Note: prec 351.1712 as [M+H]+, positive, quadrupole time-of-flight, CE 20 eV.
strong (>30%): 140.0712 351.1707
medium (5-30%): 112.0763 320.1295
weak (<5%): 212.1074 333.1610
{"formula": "C21H22N2O3", "smiles": "CN1CCC(C(=O)Nc2cccc(-c3ccc4c(c3)CCO4)c2)CC1=O"}
